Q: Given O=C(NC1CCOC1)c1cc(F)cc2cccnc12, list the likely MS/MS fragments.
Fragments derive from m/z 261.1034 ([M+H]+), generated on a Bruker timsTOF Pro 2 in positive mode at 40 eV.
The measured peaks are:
dominant: 146.0405 [C9H5FN+]	173.0515 [C10H6FN2+]	174.0354 [C10H5FNO+] | intermediate: 126.0344 | minor: 154.0407
